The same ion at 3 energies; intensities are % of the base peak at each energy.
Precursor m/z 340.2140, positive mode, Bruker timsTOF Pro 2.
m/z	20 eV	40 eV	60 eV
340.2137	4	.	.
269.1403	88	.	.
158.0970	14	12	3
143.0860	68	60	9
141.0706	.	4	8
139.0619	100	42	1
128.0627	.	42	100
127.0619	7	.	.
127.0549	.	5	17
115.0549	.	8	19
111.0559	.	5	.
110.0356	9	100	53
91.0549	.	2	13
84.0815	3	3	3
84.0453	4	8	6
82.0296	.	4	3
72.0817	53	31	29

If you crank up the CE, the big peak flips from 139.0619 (C5H7N4O+) to 128.0627 (C10H8+).
What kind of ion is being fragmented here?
[M+H]+
Note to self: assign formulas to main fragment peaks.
269.1403 C15H17N4O+, 158.0970 C11H12N+, 143.0860 C11H11+, 139.0619 C5H7N4O+, 128.0627 C10H8+, 127.0549 C10H7+, 115.0549 C9H7+, 110.0356 C4H4N3O+
Top-ranked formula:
C19H25N5O
Connectivity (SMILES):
Cn1cc(C(=O)N2CCC(c3ccccc3)(N3CCCC3)CC2)nn1
